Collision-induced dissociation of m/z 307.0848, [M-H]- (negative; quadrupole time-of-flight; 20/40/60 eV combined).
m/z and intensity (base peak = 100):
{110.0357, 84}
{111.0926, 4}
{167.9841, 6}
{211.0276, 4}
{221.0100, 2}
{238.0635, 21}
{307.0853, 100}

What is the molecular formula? C11H15F3N4OS. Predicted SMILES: FC(F)(F)c1nsc(N2CCNC(=O)C2CC(C)C)n1. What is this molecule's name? 3-(2-methylpropyl)-4-[3-(trifluoromethyl)-1,2,4-thiadiazol-5-yl]piperazin-2-one.
